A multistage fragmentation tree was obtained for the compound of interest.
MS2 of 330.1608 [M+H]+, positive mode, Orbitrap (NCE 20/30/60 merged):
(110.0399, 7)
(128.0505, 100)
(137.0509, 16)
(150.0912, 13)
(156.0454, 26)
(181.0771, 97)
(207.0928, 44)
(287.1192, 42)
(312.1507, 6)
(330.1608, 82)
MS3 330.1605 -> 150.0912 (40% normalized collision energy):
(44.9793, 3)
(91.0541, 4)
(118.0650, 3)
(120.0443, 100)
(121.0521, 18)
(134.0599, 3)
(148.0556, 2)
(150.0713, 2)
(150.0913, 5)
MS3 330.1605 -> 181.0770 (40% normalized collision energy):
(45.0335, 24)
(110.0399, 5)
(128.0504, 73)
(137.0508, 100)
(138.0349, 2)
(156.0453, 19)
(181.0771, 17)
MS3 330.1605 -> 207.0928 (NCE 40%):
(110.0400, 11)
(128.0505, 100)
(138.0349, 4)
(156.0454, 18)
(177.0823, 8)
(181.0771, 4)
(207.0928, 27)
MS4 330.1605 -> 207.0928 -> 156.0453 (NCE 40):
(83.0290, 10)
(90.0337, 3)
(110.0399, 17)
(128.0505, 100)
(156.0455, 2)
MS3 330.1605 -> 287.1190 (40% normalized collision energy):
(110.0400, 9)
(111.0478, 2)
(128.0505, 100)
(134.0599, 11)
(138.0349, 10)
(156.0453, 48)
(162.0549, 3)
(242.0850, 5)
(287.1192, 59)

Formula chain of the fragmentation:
C18H21FN3O2+ -(C9H9FN2O)-> C9H12NO+
C18H21FN3O2+ -(C9H11NO)-> C9H10FN2O+
C18H21FN3O2+ -(C7H9NO)-> C11H12FN2O+ -(CH6FN)-> C10H6NO+
C18H21FN3O2+ -(C2H5N)-> C16H16FN2O2+
What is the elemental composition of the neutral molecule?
C18H20FN3O2
Top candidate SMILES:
COc1ccccc1N1CCN(C(=O)c2ccc(F)c(C)n2)CC1
